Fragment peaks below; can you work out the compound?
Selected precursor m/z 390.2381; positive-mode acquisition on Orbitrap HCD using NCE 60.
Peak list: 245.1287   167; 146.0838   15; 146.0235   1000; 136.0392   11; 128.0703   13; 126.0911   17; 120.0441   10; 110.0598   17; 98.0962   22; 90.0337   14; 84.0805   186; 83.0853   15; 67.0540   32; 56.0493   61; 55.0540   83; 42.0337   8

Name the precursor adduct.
[M+H]+
What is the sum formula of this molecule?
C21H31N3O4
Proposed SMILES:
c1cc(NC(=O)N2CCC(OCCO)CC2)ccc1C(=O)N1CCCCCC1
